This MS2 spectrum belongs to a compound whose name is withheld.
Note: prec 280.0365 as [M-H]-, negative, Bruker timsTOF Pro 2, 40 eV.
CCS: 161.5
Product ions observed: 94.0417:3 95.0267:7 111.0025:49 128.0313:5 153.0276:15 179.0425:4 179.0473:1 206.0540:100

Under [M-H]-, neutral M equals 280.0365 + 1.0073 = 281.0438 Da.
Formula: C12H9F2N3OS, +1.2 ppm, RDBE 9 (one of 39 candidates at 10 ppm).
Main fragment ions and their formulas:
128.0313 C6H4F2N-, loss of C6H4N2OS
111.0025 C4H3N2S-, loss of C8H5F2NO
Observed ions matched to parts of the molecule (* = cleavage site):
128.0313 *Nc1ccc(F)c(F)c1
111.0025 *Sc1ncccn1
Output: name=N-(3,4-difluorophenyl)-2-(pyrimidin-2-ylsulfanyl)acetamide; formula=C12H9F2N3OS; smiles=O=C(CSc1ncccn1)Nc1ccc(F)c(F)c1
